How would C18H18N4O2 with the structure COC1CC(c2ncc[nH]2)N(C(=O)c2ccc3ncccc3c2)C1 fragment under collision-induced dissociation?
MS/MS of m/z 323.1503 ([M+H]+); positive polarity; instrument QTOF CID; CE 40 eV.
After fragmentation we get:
"Mass","rel_int","assignment"
"78.034","3","C5H4N+"
"95.061","3","C5H7N2+"
"119.061","70","C7H7N2+"
"128.050","31","C9H6N+"
"156.045","100","C10H6NO+"
CCS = 179.1
